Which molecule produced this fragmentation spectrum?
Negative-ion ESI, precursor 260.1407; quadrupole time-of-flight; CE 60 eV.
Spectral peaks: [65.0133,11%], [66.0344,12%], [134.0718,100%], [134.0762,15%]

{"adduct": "[M-H]-", "fragments": "134.0718 C7H8N3-, 66.0344 C4H4N-", "formula": "C14H19N3O2", "groups": "carboxylic acid, aniline nitrogen, piperidine, pyrimidine", "smiles": "CC1(C(=O)O)CCCN(c2ccnc(C3CC3)n2)C1"}
